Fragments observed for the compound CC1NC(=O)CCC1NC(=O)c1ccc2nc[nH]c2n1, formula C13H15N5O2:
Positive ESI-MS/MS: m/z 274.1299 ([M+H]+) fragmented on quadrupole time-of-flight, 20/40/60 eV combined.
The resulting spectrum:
# >30%
118.040 256.119 274.130
# 5-30%
112.076 145.051 146.036 163.062
# <5%
69.070 70.065 84.081 91.029
CCS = 168.7
